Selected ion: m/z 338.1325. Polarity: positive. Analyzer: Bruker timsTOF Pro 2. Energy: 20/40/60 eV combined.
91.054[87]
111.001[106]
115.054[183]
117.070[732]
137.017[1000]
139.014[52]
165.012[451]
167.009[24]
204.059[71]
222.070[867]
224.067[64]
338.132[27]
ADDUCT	[M+H]+
FORMULA	C19H19N3OS
SMILES	O=C(Cc1cn2ccsc2n1)N(C1CC1)C1CCc2ccccc21
